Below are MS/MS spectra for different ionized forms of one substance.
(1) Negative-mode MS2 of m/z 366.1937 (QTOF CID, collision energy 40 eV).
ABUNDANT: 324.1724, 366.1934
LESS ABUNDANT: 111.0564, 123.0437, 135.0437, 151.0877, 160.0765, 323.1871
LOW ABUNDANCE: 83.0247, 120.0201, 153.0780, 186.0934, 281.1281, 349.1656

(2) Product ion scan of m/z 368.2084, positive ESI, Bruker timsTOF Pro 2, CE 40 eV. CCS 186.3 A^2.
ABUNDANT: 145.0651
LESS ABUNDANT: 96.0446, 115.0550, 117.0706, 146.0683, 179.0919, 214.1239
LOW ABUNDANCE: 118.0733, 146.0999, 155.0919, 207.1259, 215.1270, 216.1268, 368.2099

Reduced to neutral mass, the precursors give 367.2010 from 366.1937 as [M-H]-, 367.2011 from 368.2084 as [M+H]+.
Molecular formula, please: C20H25N5O2
Label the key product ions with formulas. from the [M+H]+ precursor, 214.1239 C14H16NO+, 145.0651 C10H9O+, 117.0706 C9H9+, 115.0550 C9H7+, 96.0446 C5H6NO+
Candidate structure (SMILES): CN(Cc1cc(=O)[nH]c(N)n1)C1CCN(C(=O)c2cccc3c2CCC3)C1
